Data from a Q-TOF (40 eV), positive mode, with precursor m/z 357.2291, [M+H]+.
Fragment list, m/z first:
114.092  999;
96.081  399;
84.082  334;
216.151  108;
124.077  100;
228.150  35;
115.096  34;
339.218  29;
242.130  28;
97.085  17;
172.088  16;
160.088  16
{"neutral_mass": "356.2212", "candidate_formulas": "C15H31F3N4S (-0.9 ppm), C20H28N4O2 (+1.7 ppm), C19H32O6 (+5.4 ppm), C16H34ClFN2O3 (-6.7 ppm); 36 CHNOPSFCl formulas within 10 ppm", "formula": "C20H28N4O2", "smiles": "CC1(O)CCN(CC(=O)Nc2cc(C(C)(C)C)nn2-c2ccccc2)C1"}
